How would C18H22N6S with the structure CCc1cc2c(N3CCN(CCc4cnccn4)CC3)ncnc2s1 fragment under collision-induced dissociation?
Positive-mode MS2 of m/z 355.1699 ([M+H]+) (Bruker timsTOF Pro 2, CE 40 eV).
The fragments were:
strong (>30%): 206.0749 [C10H12N3S+] 232.0905 [C12H14N3S+]
medium (5-30%): 180.0592 [C8H10N3S+] 261.1171 [C13H17N4S+] 82.0657 [C5H8N+] 191.0516 [C9H9N3S+] 204.0592 [C10H10N3S+]
weak (<5%): 80.0499 [C5H6N+] 217.0670 [C11H11N3S+]
